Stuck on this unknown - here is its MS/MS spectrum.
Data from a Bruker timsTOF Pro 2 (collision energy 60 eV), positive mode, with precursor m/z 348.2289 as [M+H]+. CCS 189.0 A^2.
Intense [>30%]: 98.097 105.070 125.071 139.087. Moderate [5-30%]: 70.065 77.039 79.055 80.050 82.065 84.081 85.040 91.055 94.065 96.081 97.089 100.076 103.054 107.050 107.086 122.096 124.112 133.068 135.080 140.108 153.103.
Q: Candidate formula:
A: C19H29N3O3
Q: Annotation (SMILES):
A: O=C1NCCN1C1CCN(CC(O)COc2ccc(CC)cc2)CC1
Q: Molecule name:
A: 1-{1-[3-(4-ethylphenoxy)-2-hydroxypropyl]piperidin-4-yl}imidazolidin-2-one
